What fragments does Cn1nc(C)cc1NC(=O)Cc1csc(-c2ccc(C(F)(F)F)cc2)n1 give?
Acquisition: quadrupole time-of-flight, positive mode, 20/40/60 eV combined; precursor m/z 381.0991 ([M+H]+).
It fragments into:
95.061	3
97.064	3
110.072	3
112.088	37	C5H10N3+
138.067	58	C6H8N3O+
242.026	17	C11H7F3NS+
244.041	2	C11H9F3NS+
381.100	100	C17H16F3N4OS+
